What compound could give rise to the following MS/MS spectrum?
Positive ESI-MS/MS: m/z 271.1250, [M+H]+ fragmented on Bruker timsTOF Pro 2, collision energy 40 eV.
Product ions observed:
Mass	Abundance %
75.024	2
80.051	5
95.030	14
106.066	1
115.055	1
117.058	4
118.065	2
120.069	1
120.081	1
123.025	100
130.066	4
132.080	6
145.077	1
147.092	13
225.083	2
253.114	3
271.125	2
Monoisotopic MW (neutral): 270.1168
Q: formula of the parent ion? C16H16FN2O+
Give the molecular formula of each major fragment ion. 253.114 C16H14FN2+; 132.080 C9H10N+; 123.025 C7H4FO+; 95.030 C6H4F+
Which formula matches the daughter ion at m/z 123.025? C7H4FO+
So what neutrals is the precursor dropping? H2O (water) to 253.114
What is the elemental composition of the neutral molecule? C16H15FN2O
Number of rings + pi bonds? 10
Does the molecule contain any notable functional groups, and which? amide, benzene ring, pyridine, pyrrolidine, aryl fluoride
Propose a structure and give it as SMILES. O=C(c1ccccc1F)N1CCCC1c1cccnc1
